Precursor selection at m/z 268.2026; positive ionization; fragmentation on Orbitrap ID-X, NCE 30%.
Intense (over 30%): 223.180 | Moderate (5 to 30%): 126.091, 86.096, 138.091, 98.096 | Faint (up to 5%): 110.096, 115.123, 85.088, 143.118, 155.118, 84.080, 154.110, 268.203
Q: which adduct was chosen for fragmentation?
[M+H]+
Which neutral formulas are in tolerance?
C7H25N9S (-0.1 ppm), C11H26FN3O3 (-1.9 ppm), C14H25N3O2 (+2.4 ppm)
Neutral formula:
C14H25N3O2
SMILES:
CC(C)C(C)(NCc1nc(C(C)(C)C)co1)C(N)=O
